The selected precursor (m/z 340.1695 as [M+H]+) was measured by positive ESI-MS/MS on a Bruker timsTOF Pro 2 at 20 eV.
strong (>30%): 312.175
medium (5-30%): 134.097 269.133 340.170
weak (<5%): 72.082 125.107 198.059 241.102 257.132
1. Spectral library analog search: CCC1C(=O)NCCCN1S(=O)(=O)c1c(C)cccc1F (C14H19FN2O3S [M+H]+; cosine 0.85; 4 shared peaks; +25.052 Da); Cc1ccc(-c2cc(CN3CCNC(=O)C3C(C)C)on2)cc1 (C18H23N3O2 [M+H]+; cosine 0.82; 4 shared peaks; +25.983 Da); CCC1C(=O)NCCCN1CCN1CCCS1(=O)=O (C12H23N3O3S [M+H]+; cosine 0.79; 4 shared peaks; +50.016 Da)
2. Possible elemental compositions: C16H25N3O3S (+1.7 ppm), C13H26FN3O4S (-1.7 ppm), C18H23F2NO3 (-7.0 ppm); 41 CHNOPSFCl formulas within 10 ppm
3. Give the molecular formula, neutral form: C16H25N3O3S
4. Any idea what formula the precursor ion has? C16H26N3O3S+
5. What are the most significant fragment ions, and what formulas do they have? 312.175 C15H26N3O2S+, 269.133 C13H21N2O2S+, 241.102 C11H17N2O2S+, 134.097 C9H12N+
6. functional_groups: lactam; aniline nitrogen; sulfonamide; benzene ring
7. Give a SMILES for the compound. CCC1C(=O)NCCCN1S(=O)(=O)c1ccc(C)c(N(C)C)c1
